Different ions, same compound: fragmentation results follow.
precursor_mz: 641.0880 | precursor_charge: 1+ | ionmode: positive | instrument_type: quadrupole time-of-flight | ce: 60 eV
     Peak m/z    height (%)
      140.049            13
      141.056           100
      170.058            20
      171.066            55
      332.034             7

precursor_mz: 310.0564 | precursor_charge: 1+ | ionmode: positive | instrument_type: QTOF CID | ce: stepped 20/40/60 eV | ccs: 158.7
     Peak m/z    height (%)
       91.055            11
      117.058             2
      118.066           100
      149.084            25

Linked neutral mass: 309.0494 from 641.0880 as [2M+Na]+; 309.0491 from 310.0564 as [M+H]+
Question: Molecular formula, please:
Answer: C14H15NO3S2
Question: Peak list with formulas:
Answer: from the [2M+Na]+ precursor, 170.058 C9H9NNaO+
Question: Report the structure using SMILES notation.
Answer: Cc1ccc(S(=O)(=O)N2c3ccccc3CC2CO)s1
Question: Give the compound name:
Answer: {1-[(5-methylthiophen-2-yl)sulfonyl]-2,3-dihydro-1H-indol-2-yl}methanol
